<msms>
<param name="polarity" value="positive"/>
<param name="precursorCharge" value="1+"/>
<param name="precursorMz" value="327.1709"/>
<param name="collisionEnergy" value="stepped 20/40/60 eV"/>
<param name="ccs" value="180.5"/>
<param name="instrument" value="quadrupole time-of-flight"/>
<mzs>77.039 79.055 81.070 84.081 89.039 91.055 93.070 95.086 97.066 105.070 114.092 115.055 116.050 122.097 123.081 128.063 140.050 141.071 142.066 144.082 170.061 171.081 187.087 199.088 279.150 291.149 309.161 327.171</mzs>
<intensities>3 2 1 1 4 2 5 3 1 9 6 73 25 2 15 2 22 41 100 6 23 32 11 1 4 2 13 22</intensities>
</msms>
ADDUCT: [M+H]+
FRAGMENTS: 309.161 C19H21N2O2+; 171.081 C12H11O+; 170.061 C11H8NO+; 142.066 C10H8N+; 140.050 C10H6N+; 123.081 C8H11O+; 116.050 C8H6N+; 115.055 C9H7+
NEUTRAL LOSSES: H2O (water) to 309.161
FORMULA: C19H22N2O3
SMILES: N#Cc1cccc(C2(C(=O)NC3CC(O)C34CCOCC4)CC2)c1
